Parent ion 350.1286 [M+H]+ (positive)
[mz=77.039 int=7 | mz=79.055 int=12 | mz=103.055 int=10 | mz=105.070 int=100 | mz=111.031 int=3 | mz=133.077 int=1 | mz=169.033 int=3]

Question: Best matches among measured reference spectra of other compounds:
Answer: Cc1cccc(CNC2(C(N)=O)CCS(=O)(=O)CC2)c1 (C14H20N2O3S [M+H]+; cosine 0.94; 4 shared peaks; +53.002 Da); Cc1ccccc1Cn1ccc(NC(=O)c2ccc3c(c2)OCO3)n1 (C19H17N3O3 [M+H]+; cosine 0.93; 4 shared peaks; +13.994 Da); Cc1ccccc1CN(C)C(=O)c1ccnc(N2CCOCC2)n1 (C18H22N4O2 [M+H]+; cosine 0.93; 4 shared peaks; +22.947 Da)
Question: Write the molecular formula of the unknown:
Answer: C15H19N5O3S
Question: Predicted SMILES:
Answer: Cc1ccc(S(=O)(=O)Nc2[nH]nnc2C(=O)N2CCCC2)c(C)c1
Question: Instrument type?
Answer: Bruker timsTOF Pro 2
Question: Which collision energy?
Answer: 40 eV
Question: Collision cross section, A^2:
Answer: 178.6
